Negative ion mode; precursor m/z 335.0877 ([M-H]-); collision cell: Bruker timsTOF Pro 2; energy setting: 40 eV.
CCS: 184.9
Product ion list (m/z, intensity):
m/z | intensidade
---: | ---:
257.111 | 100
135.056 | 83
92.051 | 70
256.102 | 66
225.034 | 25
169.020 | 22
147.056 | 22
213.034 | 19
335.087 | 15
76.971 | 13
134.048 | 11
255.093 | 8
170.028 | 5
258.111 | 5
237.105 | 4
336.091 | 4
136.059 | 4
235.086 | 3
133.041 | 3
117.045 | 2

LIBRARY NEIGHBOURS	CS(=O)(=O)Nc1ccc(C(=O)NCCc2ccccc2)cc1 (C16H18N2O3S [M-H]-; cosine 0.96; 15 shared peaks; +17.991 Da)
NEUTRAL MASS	336.0944
FORMULA	C16H17FN2O3S
GROUPS	amide; aniline nitrogen; sulfonamide; benzene ring; aryl fluoride
SMILES	c1ccc(F)c(CCNC(=O)c2ccc(NS(C)(=O)=O)cc2)c1
NAME	N-[2-(2-fluorophenyl)ethyl]-4-methanesulfonamidobenzamide
